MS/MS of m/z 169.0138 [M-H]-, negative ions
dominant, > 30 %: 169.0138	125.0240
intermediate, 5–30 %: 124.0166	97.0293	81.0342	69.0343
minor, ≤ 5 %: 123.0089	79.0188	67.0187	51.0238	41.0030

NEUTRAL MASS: 170.0215
FORMULA: C7H6O5
RDBE: 5
CLASS: Benzene and substituted derivatives / Benzoic acids and derivatives
NAME: Gallic acid
SMILES: O=C(O)c1cc(O)c(O)c(O)c1
REPORTED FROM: Vitis vinifera, Camellia sinensis, Terminalia chebula and others
INSTRUMENT: Orbitrap ID-X
COLLISION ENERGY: merged NCE 20/30/60
